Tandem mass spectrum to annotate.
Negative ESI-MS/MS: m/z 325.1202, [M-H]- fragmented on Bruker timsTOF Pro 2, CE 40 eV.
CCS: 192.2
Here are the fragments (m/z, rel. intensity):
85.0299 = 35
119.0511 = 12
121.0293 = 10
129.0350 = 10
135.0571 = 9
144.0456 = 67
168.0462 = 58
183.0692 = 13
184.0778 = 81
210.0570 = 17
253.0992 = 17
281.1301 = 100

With [M-H]- as the ion type, we get M = 325.1202 + 1.0073 = 326.1275.
Only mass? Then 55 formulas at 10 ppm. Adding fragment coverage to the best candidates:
C11H18N8O2S +0.4 ppm, 100%
C18H18N2O4 +2.5 ppm, 100%
C9H23N6O3PS -4.7 ppm, 90%
C12H19N6O3P +5.7 ppm, 100%
Rather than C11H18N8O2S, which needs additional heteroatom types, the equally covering C18H18N2O4 is selected (+2.5 ppm, RDBE 11).
Identify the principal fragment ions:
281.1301 C17H17N2O2-, loss of carbon dioxide (CO2)
253.0992 C15H13N2O2-, loss of C3H4O2
210.0570 C13H8NO2-, loss of C5H9NO2
184.0778 C12H10NO-, loss of C6H7NO3
168.0462 C11H6NO-, loss of C7H11NO3
144.0456 C9H6NO-, loss of C9H11NO3
85.0299 C4H5O2-, loss of C14H12N2O2
Product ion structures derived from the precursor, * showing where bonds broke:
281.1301 *C1CCCN1C(=O)c1nc(-c2ccccc2)oc1C1CC1
253.0992 *CCN(*)C(=O)c1nc(-c2ccccc2)oc1C1CC1
210.0570 *C(=O)c1nc(-c2ccccc2)oc1C1CC1
184.0778 *c1nc(-c2ccccc2)oc1C1CC1
In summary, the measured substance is c1cccc(-c2nc(C(=O)N3CCCC3C(=O)O)c(C3CC3)o2)c1, of composition C18H18N2O4.
